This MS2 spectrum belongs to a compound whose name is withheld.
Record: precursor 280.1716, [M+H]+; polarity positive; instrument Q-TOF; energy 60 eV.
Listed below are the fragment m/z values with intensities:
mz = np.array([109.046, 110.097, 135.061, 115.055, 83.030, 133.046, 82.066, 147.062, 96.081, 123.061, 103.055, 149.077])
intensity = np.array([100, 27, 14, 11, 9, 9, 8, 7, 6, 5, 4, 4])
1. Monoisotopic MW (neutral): 279.1635
2. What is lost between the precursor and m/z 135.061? C7H15NO2
3. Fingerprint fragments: 109.046 = fluorobenzyl
4. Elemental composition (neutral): C16H22FNO2
5. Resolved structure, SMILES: CCC(C(=O)O)N1CCC(Cc2cccc(F)c2)CC1
